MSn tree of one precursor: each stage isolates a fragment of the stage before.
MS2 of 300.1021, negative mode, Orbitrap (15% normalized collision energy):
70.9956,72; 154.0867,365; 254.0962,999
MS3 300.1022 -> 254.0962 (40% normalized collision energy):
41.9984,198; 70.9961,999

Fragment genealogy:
C12H18N3O4S- -(CH2O2)-> C11H16N3O2S-
Question: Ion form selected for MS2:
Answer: [M+HCOO]-
Question: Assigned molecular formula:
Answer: C11H17N3O2S
Question: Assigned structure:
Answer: Cc1nnsc1C(=O)NCC1(O)CCCCC1
